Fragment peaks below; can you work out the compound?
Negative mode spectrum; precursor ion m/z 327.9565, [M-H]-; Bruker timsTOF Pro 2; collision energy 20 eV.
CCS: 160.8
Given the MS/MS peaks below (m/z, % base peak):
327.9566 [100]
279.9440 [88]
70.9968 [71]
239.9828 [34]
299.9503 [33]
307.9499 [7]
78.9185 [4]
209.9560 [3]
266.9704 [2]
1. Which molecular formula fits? C11H9BrFN3OS
2. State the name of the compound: N-(4-bromo-2-fluoro-3-methylphenyl)-4-methyl-1,2,3-thiadiazole-5-carboxamide
3. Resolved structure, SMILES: Cc1nnsc1C(=O)Nc1ccc(Br)c(C)c1F
